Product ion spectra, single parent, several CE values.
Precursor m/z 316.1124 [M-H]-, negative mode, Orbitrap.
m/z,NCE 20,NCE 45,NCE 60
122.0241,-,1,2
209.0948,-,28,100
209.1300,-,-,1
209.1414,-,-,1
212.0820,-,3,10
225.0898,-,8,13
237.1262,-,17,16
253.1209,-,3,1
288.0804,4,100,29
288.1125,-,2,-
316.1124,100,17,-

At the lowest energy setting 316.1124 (C16H18N3O2S-) is the base peak; at the highest, 209.0948 (C13H11N3-) is.
{"formula": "C16H19N3O2S", "name": "6-cyclobutyl-N-(4-methanesulfonylphenyl)-2-methylpyrimidin-4-amine", "smiles": "Cc1nc(Nc2ccc(S(C)(=O)=O)cc2)cc(C2CCC2)n1"}
